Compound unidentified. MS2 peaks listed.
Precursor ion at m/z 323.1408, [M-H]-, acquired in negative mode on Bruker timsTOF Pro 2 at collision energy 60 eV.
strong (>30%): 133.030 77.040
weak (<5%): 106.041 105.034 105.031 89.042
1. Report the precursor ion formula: C19H19N2O3-
2. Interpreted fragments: 133.030 C8H5O2-; 105.034 C7H5O-; 77.040 C6H5-
3. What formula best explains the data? C19H20N2O3
4. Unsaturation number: 11
5. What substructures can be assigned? amide; lactam; phenol; benzene ring; piperazine
6. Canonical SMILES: Cc1ccccc1C1C(=O)NCCN1C(=O)Cc1cccc(O)c1
